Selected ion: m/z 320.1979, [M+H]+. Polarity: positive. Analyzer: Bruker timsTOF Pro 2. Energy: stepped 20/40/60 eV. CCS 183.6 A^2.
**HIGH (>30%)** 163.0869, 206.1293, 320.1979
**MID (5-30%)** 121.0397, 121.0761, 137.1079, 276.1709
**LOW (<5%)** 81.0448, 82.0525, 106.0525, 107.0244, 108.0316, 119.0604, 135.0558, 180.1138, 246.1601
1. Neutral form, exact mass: 319.1896
2. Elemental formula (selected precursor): C17H26N3O3+
3. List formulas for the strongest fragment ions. 206.1293 C11H16N3O+; 163.0869 C9H11N2O+; 137.1079 C8H13N2+; 121.0761 C7H9N2+; 121.0397 C6H5N2O+
4. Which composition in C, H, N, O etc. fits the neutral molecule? C17H25N3O3
5. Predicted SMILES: O=C(NC1CC(O)C12CCOCC2)c1cnc2n1CCCCC2
